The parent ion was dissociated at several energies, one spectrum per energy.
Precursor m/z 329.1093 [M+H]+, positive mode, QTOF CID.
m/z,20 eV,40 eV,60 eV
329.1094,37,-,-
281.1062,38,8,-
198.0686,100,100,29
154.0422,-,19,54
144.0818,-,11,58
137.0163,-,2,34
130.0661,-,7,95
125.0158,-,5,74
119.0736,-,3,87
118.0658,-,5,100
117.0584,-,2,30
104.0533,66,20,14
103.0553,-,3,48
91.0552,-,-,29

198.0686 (C10H13ClNO+) is most intense at low collision energy but is overtaken by 118.0658 (C8H8N+) at high collision energy.
formula	C15H21ClN2O2S
smiles	CSCCC(N)C(=O)N1CCOC(c2ccccc2Cl)C1
